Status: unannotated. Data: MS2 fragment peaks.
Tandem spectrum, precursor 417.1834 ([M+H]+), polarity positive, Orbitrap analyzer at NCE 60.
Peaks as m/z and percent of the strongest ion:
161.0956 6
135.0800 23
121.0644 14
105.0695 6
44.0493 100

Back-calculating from [M+H]+, 417.1834 - 1.0073 yields a neutral mass of 416.1761 Da.
Entry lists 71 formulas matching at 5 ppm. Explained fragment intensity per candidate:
C23H21FN6O +0.1 ppm, 100%
C15H22F6N6O +0.5 ppm, 100%
C19H26F2N2O6 +0.6 ppm, 100%
C14H24N8O7 -1.6 ppm, 100%
C22H28N2O4S -2.1 ppm, 100%
Candidates C22H28N2O4S and C14H24N8O7 explain the spectrum equally; C22H28N2O4S is correct (-2.1 ppm, RDBE 10).
Fragments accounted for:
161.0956 C11H13O+, loss of C11H16N2O3S
135.0800 C9H11O+, loss of C13H18N2O3S
121.0644 C8H9O+, loss of C14H20N2O3S; methoxybenzyl
105.0695 C8H9+, loss of C14H20N2O4S
44.0493 C2H6N+, loss of C20H23NO4S
The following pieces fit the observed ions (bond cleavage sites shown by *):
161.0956 *CCCc1cc(OC)ccc1C*
105.0695 *c1ccc(C(*)C)cc1
What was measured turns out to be CCS(=O)(=O)c1ccc(C(C)NC(=O)N2CCCc3cc(OC)ccc3C2)cc1, i.e. C22H28N2O4S.
